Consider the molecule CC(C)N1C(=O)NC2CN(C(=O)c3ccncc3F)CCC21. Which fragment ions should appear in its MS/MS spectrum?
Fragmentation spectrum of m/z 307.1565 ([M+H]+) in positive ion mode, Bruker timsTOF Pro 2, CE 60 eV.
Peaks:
peaks = [
    (76.019, 11),
    (80.049, 2, "C5H6N+"),
    (82.065, 4, "C5H8N+"),
    (96.025, 74, "C5H3FN+"),
    (97.041, 6),
    (98.040, 12, "C5H5FN+"),
    (124.020, 100, "C6H3FNO+"),
    (125.071, 3, "C6H9N2O+")
]
